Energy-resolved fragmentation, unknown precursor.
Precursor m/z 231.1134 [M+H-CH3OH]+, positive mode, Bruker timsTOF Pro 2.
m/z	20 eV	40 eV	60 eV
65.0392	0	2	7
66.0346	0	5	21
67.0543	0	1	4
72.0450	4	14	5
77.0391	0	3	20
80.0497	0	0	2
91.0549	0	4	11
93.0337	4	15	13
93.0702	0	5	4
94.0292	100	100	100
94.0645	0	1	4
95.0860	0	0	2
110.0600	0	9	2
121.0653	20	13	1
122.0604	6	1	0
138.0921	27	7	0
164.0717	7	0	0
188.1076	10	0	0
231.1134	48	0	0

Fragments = 138.0921 C8H12NO+, 121.0653 C8H9O+, 94.0292 C5H4NO+, 93.0337 C6H5O+, 91.0549 C7H7+, 77.0391 C6H5+, 72.0450 C3H6NO+, 66.0346 C4H4N+
Formula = C14H18N2O3
Smiles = COC(=O)C1C2CCC(C2)C1NC(=O)c1ccc[nH]1
